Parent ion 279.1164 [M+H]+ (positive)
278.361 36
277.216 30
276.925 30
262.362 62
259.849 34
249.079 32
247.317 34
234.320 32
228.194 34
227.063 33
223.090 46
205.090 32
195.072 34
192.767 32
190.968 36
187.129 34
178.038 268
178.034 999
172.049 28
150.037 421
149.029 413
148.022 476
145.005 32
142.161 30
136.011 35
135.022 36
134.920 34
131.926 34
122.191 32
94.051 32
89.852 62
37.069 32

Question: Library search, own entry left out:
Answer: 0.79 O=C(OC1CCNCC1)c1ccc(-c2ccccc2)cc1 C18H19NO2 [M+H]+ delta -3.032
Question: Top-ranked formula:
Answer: C14H18N2O2S
Question: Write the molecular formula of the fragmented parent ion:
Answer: C14H19N2O2S+
Question: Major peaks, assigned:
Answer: 223.090 C11H15N2OS+; 178.034 C9H8NOS+; 150.037 C8H8NS+; 149.029 C8H7NS+; 148.022 C8H6NS+
Question: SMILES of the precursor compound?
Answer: c1cc(CNC2(CO)CCC2)cc2sc(=O)n(C)c12
Question: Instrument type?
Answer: Bruker timsTOF Pro 2
Question: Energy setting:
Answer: 20/40/60 eV combined
Question: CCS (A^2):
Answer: 219.9
